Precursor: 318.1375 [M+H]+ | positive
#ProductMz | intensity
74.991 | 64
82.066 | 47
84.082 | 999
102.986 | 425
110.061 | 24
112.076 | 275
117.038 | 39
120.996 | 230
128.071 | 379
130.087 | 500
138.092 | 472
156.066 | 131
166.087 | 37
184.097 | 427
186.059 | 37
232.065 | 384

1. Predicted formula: C14H23NO5S
2. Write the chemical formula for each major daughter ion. 138.092 C8H12NO+; 130.087 C6H12NO2+; 84.082 C5H10N+
3. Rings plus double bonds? 4
4. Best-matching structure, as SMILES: CC1(C(=O)O)CCN(C(=O)CCS(=O)(=O)C2CCCC2)C1
5. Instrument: Bruker timsTOF Pro 2
6. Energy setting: 40 eV
7. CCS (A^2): 174.4
